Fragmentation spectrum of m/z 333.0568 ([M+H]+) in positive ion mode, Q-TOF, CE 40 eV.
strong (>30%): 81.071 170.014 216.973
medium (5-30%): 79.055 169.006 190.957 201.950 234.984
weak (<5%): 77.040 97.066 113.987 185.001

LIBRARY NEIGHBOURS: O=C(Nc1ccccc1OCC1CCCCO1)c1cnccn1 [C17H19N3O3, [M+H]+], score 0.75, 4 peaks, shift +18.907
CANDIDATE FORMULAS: C14H17ClO5S (+3.0 ppm), C11H19F2O3PS2 (+4.2 ppm), C14H10FN4O3P (+6.2 ppm), C8H15F2N4O4PS (-7.4 ppm), C12H16F4O2S2 (-9.8 ppm); 103 CHNOPSFCl formulas within 10 ppm
FORMULA: C14H17ClO5S
SMILES: O1CCOc2cc(Cl)c(S(=O)(=O)CCC3CCCO3)cc21
